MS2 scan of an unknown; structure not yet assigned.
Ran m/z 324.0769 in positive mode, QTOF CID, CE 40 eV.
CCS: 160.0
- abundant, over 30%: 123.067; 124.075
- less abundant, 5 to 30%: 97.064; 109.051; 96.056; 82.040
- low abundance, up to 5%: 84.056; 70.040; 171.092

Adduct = [M+H]+
Fragments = 123.067 C5H7N4+, 109.051 C4H5N4+, 96.056 C4H6N3+, 84.056 C3H6N3+, 82.040 C3H4N3+, 70.040 C2H4N3+
Formula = C12H13N5O4S
Rdbe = 9
Groups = aniline nitrogen, nitro, sulfonamide, benzene ring
Smiles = [O-][N+](=O)c1cccc(C)c1S(=O)(=O)N1CCCn2ncnc21
